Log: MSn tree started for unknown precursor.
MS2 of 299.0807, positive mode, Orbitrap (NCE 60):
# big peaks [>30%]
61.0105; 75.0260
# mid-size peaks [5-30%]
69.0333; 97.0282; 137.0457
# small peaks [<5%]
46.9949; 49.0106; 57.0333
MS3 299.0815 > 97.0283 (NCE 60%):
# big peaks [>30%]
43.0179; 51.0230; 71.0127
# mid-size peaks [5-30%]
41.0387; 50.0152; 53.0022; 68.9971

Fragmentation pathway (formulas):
C11H15N4O4S+ -(C6H10N4O2S)-> C5H5O2+
What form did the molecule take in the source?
[M+H]+
Molecular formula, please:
C11H14N4O4S
Which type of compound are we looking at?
Nucleosides, nucleotides, and analogues > 5-deoxyribonucleosides > 5-deoxy-5-thionucleosides
Substance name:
5'-Methylthioinosine
Please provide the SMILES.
CSCC1OC(n2cnc3c(=O)nc[nH]c32)C(O)C1O
